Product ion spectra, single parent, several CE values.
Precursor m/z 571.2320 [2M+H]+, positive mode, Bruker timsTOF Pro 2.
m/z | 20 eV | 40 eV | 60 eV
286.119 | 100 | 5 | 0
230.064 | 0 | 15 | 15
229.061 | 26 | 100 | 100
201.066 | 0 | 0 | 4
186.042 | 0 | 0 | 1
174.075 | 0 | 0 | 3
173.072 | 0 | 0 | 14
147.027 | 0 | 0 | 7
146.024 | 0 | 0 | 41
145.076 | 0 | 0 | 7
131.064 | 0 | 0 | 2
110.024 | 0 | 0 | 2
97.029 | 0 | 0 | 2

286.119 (C15H16N3O3+) dominates at low energy and 229.061 (C12H9N2O3+) at high energy.
Fragments: 286.119 C15H16N3O3+; 229.061 C12H9N2O3+; 173.072 C10H9N2O+; 146.024 C8H4NO2+
Formula: C15H15N3O3
Smiles: Cc1cc(C(=O)Nc2cccc(C(=O)NC3CC3)c2)no1
